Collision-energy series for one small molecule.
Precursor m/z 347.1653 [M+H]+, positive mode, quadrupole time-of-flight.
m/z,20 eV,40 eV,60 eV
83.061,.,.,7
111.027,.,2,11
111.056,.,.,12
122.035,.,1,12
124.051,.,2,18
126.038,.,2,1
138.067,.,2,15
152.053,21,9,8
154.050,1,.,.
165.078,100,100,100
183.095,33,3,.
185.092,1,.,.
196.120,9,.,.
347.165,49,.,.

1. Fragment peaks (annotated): 183.095 C9H15N2S+; 165.078 C7H9N4O+; 152.053 C8H10NS+; 124.051 C5H6N3O+; 122.035 C5H4N3O+; 111.056 C5H7N2O+; 111.027 C6H7S+
2. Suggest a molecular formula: C16H22N6OS
3. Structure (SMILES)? Cc1nc2c(s1)C(N(C)C(=O)Nc1cncnc1N(C)C)CCC2
4. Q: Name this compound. 1-[4-(dimethylamino)pyrimidin-5-yl]-3-methyl-3-(2-methyl-4,5,6,7-tetrahydro-1,3-benzothiazol-7-yl)urea
